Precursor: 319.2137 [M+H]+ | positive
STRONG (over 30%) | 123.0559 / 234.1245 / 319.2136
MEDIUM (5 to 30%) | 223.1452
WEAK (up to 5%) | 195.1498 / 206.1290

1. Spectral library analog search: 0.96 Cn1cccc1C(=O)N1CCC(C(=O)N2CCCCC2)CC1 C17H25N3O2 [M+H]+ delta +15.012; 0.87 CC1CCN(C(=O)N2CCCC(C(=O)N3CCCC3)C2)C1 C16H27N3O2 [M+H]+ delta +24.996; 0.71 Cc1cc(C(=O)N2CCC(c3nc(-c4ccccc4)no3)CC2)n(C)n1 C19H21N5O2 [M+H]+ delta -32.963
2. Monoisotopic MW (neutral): 318.2056
3. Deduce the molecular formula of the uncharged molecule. C17H26N4O2
4. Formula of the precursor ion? C17H27N4O2+
5. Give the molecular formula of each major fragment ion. 234.1245 C12H16N3O2+; 223.1452 C12H19N2O2+; 123.0559 C6H7N2O+
6. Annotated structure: Cc1c(C(=O)N2CCC(C(=O)N3CCCCC3)CC2)cnn1C
7. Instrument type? Bruker timsTOF Pro 2
8. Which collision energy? 20 eV
9. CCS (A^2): 177.4
